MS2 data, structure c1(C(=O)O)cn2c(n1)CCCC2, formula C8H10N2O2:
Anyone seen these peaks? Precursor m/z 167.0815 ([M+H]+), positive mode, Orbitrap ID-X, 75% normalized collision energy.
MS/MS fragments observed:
high (30-100%): 52.0181; 79.0289 [C4H3N2+]; 125.0345 [C5H5N2O2+]; 167.0816 [C8H11N2O2+] | mid (5-30%): 55.0541 [C4H7+]; 67.0541; 80.0367 [C4H4N2+]; 94.0650; 106.0524 [C6H6N2+]; 121.0759 [C7H9N2+]
